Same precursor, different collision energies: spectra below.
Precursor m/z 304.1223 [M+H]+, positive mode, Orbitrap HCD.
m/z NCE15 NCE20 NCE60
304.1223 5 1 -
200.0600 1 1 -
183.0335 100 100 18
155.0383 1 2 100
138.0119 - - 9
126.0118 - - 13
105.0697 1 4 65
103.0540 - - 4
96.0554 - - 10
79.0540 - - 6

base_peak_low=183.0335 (C6H7N4OS+); base_peak_high=155.0383 (C5H7N4S+)
Fragments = 183.0335 C6H7N4OS+, 155.0383 C5H7N4S+, 126.0118 C4H4N3S+, 105.0697 C8H9+
Formula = C14H17N5OS
Smiles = CC(NC(=O)CSc1nc(N)cc(N)n1)c1ccccc1
